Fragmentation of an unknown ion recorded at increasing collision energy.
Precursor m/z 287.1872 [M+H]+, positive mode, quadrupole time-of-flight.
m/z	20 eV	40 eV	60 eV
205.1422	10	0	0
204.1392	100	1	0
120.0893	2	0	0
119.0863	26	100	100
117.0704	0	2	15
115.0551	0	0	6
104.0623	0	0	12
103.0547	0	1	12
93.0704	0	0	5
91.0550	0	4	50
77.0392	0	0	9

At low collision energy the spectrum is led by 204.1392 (C13H18NO+); at high energy, 119.0863 (C9H11+) takes over.
Question: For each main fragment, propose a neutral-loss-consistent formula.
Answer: 204.1392 C13H18NO+, 119.0863 C9H11+, 117.0704 C9H9+, 104.0623 C8H8+, 103.0547 C8H7+, 91.0550 C7H7+
Question: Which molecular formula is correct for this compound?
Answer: C16H22N4O
Question: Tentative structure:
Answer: Cc1cccc(CN2CCOCC2c2ncnn2C)c1C
